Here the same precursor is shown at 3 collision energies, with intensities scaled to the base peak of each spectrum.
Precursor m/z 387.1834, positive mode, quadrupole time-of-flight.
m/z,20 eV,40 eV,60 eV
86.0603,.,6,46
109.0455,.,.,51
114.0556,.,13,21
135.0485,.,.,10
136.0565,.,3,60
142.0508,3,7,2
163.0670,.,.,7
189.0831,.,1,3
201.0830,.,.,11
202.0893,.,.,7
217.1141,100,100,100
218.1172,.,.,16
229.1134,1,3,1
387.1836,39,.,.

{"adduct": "[M+H]+", "fragments": "217.1141 C13H14FN2+; 201.0830 C12H10FN2+; 114.0556 C5H8NO2+; 109.0455 C7H6F+; 86.0603 C4H8NO+", "formula": "C20H23FN4O3", "smiles": "CC1(C)CN(C(=O)CN2CCOCC2=O)C1c1nccn1-c1ccc(F)cc1"}
